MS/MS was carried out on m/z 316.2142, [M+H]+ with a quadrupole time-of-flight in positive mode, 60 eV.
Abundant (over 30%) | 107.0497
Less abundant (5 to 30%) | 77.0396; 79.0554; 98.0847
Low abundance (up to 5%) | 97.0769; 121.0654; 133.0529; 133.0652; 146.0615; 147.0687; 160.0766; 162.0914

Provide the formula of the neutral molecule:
C17H25N5O
Functional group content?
phenol, tertiary amine, benzene ring, piperazine
Molecular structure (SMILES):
CCc1nnc(CN2CCN(Cc3cccc(O)c3)CC2)n1C
